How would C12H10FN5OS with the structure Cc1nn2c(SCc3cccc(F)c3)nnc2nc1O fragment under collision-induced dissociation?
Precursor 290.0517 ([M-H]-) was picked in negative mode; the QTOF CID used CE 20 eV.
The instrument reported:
290.053 4
249.025 3
181.006 100
150.043 5
139.980 7
Collision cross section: 164.2
